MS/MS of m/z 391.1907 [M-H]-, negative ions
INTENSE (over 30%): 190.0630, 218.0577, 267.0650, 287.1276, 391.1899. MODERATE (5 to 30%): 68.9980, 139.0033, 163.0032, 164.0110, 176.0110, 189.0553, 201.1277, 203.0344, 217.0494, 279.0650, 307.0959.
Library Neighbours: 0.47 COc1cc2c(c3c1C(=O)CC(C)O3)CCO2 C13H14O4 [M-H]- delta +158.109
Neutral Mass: 392.1988
Formula: C25H28O4
Fragments: 287.1276 C17H19O4-; 267.0650 C16H11O4-; 218.0577 C12H10O4-; 190.0630 C11H10O3-; 189.0553 C11H9O3-
Class: Flavans
Np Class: Shikimates and Phenylpropanoids; Flavonoids; Flavanones
Name: 8-[(2E)-3,7-dimethylocta-2,6-dienyl]-5,7-dihydroxy-2-phenyl-2,3-dihydrochromen-4-one
Smiles: CC(C)=CCCC(C)=CCc1c(O)cc(O)c2c1OC(c1ccccc1)CC2=O
Instrument: Orbitrap ID-X
Collision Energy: NCE 45
